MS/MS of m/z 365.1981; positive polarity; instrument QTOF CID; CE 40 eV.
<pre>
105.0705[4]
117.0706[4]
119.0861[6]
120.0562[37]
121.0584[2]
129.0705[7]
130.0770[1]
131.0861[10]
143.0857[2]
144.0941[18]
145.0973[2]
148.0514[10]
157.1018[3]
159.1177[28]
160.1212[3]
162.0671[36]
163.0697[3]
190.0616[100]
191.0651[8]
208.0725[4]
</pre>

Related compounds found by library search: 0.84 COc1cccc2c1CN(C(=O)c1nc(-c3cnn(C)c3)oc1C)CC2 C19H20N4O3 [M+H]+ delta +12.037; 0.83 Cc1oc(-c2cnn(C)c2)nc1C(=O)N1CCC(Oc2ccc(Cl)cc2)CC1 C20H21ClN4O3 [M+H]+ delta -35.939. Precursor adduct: [M+H]+. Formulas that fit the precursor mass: C15H30Cl2N6 (-0.2 ppm), C21H24N4O2 (+2.5 ppm), C15H26F2N4O4 (-3.8 ppm), C14H29N4O5P (+9.0 ppm); 49 CHNOPSFCl formulas within 10 ppm. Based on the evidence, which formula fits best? C21H24N4O2. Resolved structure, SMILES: Cc1ccc(C)c(C2CCCN2C(=O)c2nc(-c3cnn(C)c3)oc2C)c1.
